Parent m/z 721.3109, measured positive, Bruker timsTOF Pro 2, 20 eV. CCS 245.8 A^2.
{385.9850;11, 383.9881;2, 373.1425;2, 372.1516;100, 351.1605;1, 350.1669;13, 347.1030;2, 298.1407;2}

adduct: [2M+Na]+
formula: C18H21F2N3O2
